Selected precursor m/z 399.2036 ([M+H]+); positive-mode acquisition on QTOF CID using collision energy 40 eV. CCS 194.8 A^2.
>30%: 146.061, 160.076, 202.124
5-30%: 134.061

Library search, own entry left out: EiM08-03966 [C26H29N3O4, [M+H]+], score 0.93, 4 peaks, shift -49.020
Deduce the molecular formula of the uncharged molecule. C21H26N4O4
Annotate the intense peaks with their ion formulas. 202.124 C13H16NO+; 160.076 C10H10NO+; 146.061 C9H8NO+; 134.061 C8H8NO+
What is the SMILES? CC(C)CC(C(=O)N1CCCC2(C1)NC(=O)NC2=O)N1Cc2ccccc2C1=O
Proper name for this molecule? 7-[(2R)-4-methyl-2-(1-oxo-2,3-dihydro-1H-isoindol-2-yl)pentanoyl]-1,3,7-triazaspiro[4.5]decane-2,4-dione
